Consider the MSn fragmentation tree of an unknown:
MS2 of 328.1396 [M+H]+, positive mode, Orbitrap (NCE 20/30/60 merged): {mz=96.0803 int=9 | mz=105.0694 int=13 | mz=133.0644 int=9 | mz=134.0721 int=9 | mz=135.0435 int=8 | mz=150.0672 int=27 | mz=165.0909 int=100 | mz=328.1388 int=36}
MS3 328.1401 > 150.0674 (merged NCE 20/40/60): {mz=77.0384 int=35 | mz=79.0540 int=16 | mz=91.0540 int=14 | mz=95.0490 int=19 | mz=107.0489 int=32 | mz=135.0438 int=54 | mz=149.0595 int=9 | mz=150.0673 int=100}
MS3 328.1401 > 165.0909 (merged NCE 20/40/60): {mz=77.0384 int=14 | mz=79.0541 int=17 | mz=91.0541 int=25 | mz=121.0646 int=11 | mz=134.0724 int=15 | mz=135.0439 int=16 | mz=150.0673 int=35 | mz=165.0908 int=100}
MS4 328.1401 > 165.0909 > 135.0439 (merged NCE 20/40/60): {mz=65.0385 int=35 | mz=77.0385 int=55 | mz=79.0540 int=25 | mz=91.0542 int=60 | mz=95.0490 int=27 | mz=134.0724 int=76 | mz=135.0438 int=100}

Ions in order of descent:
C16H18N5O3+ -(C7H8N5O)-> C9H10O2+
C16H18N5O3+ -(C6H5N5O)-> C10H13O2+ -(C2H6)-> C8H7O2+
FORMULA	C16H17N5O3
SMILES	COc1ccc(CCNC(=O)c2nc3ncccn3n2)cc1OC
